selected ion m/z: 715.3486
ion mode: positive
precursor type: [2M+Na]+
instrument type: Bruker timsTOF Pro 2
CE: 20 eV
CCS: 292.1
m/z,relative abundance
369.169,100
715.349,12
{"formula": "C21H22N4O", "fragments": "369.169 C21H22N4NaO+"}
